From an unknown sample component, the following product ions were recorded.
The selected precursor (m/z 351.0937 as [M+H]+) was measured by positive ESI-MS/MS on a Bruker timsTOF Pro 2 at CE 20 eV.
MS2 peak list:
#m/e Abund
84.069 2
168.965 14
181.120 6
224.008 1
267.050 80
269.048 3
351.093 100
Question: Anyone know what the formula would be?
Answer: C14H19BrN6
Question: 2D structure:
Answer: Cn1nnc(CN2CCN(Cc3ccc(Br)cc3)CC2)n1
Question: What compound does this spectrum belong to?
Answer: 1-[(4-bromophenyl)methyl]-4-[(2-methyl-2H-1,2,3,4-tetrazol-5-yl)methyl]piperazine
